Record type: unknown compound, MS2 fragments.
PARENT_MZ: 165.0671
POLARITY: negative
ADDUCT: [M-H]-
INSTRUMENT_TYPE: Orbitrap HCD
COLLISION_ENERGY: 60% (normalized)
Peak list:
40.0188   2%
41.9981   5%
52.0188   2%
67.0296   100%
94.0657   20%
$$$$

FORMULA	C8H10N2O2
GROUPS	carboxylic acid; pyrazole
SMILES	C1CC1Cn1nccc1C(=O)O
